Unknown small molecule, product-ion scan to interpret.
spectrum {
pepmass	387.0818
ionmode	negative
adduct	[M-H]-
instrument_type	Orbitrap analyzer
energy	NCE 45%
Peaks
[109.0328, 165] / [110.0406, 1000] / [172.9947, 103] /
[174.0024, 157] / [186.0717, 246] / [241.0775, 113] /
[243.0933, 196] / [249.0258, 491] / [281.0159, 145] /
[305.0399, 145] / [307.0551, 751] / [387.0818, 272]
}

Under [M-H]-, neutral M equals 387.0818 + 1.0073 = 388.0891 Da.
Tolerance 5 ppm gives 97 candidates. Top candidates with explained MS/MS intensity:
C12H25N2O6PS2 -0.2 ppm, 100%
C15H22ClN4O2PS +0.3 ppm, 100%
C19H17FN2O4S -0.6 ppm, 100%
C10H19F2N6O4PS -0.9 ppm, 100%
Equal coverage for C19H17FN2O4S and C12H25N2O6PS2 in the MS/MS; the formula we report is C19H17FN2O4S (-0.6 ppm, RDBE 12).
How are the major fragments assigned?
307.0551 C17H11N2O2S-, loss of C2H5FO2
305.0399 C14H10FN2O3S-, loss of C5H6O
172.9947 C6H4FNO2S-, loss of C13H12NO2
110.0406 C6H5FN-, loss of C13H11NO4S
Here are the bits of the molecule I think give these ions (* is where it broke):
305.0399 *N(C)C(=O)c1cccc(S(=O)(=O)Nc2ccccc2F)c1
172.9947 *S(=O)(=O)Nc1ccccc1F
110.0406 *Nc1ccccc1F
All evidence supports C19H17FN2O4S with the connectivity c1ccc(NS(=O)(=O)c2cccc(C(=O)N(C)Cc3ccco3)c2)c(F)c1.
